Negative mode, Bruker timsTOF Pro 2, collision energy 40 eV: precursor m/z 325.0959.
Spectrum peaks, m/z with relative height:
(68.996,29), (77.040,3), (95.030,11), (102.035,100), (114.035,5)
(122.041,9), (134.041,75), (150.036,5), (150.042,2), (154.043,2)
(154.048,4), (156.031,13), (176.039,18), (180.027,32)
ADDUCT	[M-H]-
FORMULA	C16H14F4N2O
SMILES	O=C(NCc1ccc(F)cc1)NC(c1ccccc1)C(F)(F)F
